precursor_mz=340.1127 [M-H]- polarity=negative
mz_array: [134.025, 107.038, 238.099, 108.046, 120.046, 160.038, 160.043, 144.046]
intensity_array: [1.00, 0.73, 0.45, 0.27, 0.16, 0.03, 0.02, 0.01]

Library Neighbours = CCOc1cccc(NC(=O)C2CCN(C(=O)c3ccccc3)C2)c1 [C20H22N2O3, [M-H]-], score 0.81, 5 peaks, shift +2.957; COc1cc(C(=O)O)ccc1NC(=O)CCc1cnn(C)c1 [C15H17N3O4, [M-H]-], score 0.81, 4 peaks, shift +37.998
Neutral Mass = 341.1198
Formula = C18H19N3O2S
Fragments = 238.099 C14H12N3O-; 134.025 C7H4NO2-; 120.046 C7H6NO-; 108.046 C6H6NO-; 107.038 C6H5NO-
Name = N-[3-({imidazo[1,2-a]pyridin-2-yl}methoxy)phenyl]-2-(methylsulfanyl)propanamide
Smiles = CSC(C)C(=O)Nc1cccc(OCc2cn3ccccc3n2)c1
Instrument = Bruker timsTOF Pro 2
Collision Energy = 40 eV
Ccs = 181.8
